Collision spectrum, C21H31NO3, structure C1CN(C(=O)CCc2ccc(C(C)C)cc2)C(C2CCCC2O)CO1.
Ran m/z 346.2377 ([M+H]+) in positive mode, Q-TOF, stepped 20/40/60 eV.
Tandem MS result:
strong (>30%): 154.124 328.228
medium (5-30%): 86.061 105.071 133.066 133.102 172.134 218.155 346.239
weak (<5%): 91.055 147.118 260.165
Ion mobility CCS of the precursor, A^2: 180.9
